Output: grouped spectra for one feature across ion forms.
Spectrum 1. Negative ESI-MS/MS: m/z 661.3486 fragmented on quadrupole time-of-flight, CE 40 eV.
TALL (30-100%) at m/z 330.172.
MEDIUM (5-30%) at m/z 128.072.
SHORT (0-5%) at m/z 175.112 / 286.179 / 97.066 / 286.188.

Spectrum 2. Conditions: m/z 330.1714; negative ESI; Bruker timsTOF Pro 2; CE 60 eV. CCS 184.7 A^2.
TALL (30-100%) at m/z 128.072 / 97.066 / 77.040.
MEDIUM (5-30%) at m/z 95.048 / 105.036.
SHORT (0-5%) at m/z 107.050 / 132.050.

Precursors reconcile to 331.1779 from 661.3486 as [2M-H]-; 331.1787 from 330.1714 as [M-H]-.
1. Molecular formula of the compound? C19H25NO4
2. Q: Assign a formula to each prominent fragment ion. from the [M-H]- precursor, 128.072 C6H10NO2-, 107.050 C7H7O-, 105.036 C7H5O-, 97.066 C6H9O-, 77.040 C6H5-
3. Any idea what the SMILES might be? O=C(O)C1CCCN(C(=O)C(OC2CCCC2)c2ccccc2)C1
4. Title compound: 1-[2-(cyclopentyloxy)-2-phenylacetyl]piperidine-3-carboxylic acid
